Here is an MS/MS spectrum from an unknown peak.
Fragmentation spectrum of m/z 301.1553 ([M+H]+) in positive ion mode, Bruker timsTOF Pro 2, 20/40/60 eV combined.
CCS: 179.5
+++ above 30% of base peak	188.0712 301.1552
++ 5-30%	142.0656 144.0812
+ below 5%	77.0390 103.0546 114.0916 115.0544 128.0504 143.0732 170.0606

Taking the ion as [M+H]+, the neutral mass is 301.1553 - 1.0073 = 300.1480 Da.
Mass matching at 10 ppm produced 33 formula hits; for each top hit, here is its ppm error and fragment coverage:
C8H22FN6O3P +1.7 ppm, 94%
C17H20N2O3 +2.1 ppm, 97%
C8H25N6O2PS -5.7 ppm, 92%
C10H17FN8O2 +7.2 ppm, 93%
The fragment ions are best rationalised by C17H20N2O3 (delta +2.1 ppm, RDBE 9).
Main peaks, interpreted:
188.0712 C11H10NO2+, loss of C6H11NO
144.0812 C10H10N+, loss of C7H11NO3
143.0732 C10H9N+, loss of C7H12NO3
142.0656 C10H8N+, loss of C7H13NO3
128.0504 C9H6N+, loss of C8H15NO3
Which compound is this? 2-[(propan-2-yl)carbamoyl]ethyl 2-methylquinoline-6-carboxylate, C17H20N2O3, SMILES Cc1ccc2cc(C(=O)OCCC(=O)NC(C)C)ccc2n1.
